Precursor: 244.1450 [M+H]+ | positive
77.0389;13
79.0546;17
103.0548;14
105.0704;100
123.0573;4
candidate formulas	C6H19ClFN7 (+1.1 ppm), C14H17N3O (+2.3 ppm), C13H22ClNO (-5.2 ppm); 8 CHNOPSFCl formulas within 10 ppm
formula	C14H17N3O
fragments	123.0573 C6H7N2O+; 105.0704 C8H9+; 103.0548 C8H7+; 79.0546 C6H7+; 77.0389 C6H5+
rdbe	8
name	4,5-dimethyl-N-[(4-methylphenyl)methyl]-1H-pyrazole-3-carboxamide
smiles	Cc1ccc(CNC(=O)c2n[nH]c(C)c2C)cc1
instrument	Bruker timsTOF Pro 2
collision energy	40 eV
ccs	157.2
